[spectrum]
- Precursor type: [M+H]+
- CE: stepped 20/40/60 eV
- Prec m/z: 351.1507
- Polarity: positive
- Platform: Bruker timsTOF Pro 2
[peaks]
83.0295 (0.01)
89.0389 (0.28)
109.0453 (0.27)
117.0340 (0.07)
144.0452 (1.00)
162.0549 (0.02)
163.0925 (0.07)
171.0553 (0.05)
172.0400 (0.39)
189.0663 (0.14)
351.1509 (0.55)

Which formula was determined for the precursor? C21H20FN2O2+
Identify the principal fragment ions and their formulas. 189.0663 C10H9N2O2+, 172.0400 C10H6NO2+, 163.0925 C11H12F+, 109.0453 C7H6F+, 89.0389 C7H5+
Assign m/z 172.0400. C10H6NO2+
Neutral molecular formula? C21H19FN2O2
Structure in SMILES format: O=C(NC1CCC(c2ccc(F)cc2)C1)c1cc2ccccc2c(=O)[nH]1
Name: N-[3-(4-fluorophenyl)cyclopentyl]-1-oxo-1,2-dihydroisoquinoline-3-carboxamide
